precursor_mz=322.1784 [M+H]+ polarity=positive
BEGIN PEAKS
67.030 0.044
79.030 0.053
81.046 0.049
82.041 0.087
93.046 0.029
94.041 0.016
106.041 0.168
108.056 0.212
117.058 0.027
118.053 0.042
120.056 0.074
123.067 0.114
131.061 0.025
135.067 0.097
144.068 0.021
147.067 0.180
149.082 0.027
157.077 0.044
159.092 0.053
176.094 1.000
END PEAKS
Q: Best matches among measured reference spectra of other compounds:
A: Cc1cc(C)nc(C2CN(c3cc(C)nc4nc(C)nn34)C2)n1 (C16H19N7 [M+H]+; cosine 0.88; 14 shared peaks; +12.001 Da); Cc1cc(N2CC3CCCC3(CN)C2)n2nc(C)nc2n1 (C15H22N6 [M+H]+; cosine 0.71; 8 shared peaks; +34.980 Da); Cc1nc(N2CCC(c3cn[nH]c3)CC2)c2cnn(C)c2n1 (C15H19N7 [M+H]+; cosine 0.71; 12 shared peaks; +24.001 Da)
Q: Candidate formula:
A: C17H19N7
Q: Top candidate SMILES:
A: Cc1cc(N2CC(c3ncc(C4CC4)cn3)C2)n2nc(C)nc2n1
Q: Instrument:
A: Bruker timsTOF Pro 2
Q: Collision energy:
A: 60 eV
Q: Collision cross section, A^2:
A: 183.5
